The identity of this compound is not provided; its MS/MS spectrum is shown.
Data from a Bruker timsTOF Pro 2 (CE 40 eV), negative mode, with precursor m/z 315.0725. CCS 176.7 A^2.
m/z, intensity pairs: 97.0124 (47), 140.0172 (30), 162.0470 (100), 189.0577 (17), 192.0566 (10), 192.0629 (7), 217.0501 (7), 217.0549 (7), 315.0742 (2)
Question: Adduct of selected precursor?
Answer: [M-H]-
Question: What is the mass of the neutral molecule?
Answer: 316.0794
Question: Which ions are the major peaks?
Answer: 189.0577 C9H6FN4-; 162.0470 C8H5FN3-; 140.0172 C6H6NOS-
Question: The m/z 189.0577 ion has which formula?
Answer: C9H6FN4-
Question: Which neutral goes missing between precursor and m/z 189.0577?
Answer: C6H6OS
Question: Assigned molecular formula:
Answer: C15H13FN4OS
Question: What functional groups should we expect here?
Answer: amide, benzene ring, thiophene, aryl fluoride
Question: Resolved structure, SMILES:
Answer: Cc1ccsc1C(=O)NCc1nc(-c2ccc(F)cc2)n[nH]1
Question: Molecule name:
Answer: N-{[3-(4-fluorophenyl)-1H-1,2,4-triazol-5-yl]methyl}-3-methylthiophene-2-carboxamide
